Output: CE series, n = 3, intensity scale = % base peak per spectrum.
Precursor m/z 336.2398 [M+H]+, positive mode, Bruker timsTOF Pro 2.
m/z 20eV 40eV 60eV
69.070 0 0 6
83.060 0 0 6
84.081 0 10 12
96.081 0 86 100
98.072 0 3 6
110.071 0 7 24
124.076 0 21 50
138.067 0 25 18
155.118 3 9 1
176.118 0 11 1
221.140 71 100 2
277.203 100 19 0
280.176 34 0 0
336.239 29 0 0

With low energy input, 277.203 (C15H25N4O+) is the prominent product ion; with high energy input, 96.081 (C6H10N+) is.
{"fragments": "280.176 C13H22N5O2+; 277.203 C15H25N4O+; 221.140 C11H17N4O+; 176.118 C10H14N3+; 138.067 C6H8N3O+; 124.076 C7H10NO+; 110.071 C5H8N3+; 96.081 C6H10N+", "formula": "C17H29N5O2", "smiles": "Cc1cc(NC(=O)CN2CCCCC2CC(N)=O)n(C(C)(C)C)n1"}
